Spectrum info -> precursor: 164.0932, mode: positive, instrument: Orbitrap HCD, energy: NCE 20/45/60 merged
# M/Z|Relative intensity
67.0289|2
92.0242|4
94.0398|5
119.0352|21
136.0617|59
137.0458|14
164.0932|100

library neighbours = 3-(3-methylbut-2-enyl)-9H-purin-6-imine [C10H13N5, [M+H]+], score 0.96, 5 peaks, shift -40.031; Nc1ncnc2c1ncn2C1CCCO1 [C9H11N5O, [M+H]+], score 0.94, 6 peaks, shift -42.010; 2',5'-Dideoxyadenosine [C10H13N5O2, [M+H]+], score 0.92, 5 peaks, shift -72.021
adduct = [M+H]+
formula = C7H9N5
fragments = 136.0617 C5H6N5+; 119.0352 C5H3N4+
rdbe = 6
name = 9-Ethyladenine
smiles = n1cn(CC)c2ncnc(N)c12
